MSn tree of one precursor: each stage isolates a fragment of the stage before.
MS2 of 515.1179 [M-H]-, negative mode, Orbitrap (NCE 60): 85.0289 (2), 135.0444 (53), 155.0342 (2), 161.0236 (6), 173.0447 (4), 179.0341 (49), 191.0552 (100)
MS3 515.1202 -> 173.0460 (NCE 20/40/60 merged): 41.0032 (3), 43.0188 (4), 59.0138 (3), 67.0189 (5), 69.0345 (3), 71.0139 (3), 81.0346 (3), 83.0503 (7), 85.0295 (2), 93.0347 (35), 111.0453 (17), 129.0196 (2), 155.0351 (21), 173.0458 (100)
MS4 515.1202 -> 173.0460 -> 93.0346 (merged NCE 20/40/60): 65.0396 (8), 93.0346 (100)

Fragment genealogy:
C25H23O12- -(C18H14O7)-> C7H9O5- -(CH4O4)-> C6H5O-
1. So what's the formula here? C25H24O12
2. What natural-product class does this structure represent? Shikimates and Phenylpropanoids / Phenylpropanoids (C6-C3)
3. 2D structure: O=C(C=Cc1ccc(O)c(O)c1)OC1CC(O)(C(=O)O)CC(OC(=O)C=Cc2ccc(O)c(O)c2)C1O
4. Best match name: Dicaffeoylquinic acid
